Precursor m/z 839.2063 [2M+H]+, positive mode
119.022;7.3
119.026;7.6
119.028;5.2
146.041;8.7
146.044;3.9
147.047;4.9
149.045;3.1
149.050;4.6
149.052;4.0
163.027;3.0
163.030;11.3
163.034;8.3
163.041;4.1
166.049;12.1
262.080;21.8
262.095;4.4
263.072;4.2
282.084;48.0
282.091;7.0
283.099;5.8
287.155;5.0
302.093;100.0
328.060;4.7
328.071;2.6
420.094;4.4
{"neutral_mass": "419.1005", "formula": "C19H13F4N5O2", "smiles": "n1oc(C2(C(F)(F)F)CCN(C(=O)c3ccc(C#N)[nH]3)C2)nc1-c1cccc(F)c1", "instrument": "Bruker timsTOF Pro 2", "collision_energy": "60 eV", "ccs": "254.2"}
